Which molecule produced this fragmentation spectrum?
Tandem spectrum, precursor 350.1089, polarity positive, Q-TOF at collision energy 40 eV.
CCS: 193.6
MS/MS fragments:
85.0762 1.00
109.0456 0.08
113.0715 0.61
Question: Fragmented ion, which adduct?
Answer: [M+H]+
Question: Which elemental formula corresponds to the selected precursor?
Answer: C15H17FN5O2S+
Question: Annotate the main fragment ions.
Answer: 113.0715 C5H9N2O+, 109.0456 C7H6F+, 85.0762 C4H9N2+
Question: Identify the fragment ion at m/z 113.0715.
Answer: C5H9N2O+
Question: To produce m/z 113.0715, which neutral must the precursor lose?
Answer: C10H8FN3OS
Question: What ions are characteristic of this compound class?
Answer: 109.0456 = fluorobenzyl
Question: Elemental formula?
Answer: C15H16FN5O2S
Question: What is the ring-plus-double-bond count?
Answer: 10
Question: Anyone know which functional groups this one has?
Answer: amide; lactam; tertiary amine; benzene ring; piperazine; aryl fluoride
Question: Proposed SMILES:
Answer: O=C1CN(Cc2nnc(C(=O)NCc3ccc(F)cc3)s2)CCN1
Question: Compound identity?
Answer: N-[(4-fluorophenyl)methyl]-5-[(3-oxopiperazin-1-yl)methyl]-1,3,4-thiadiazole-2-carboxamide
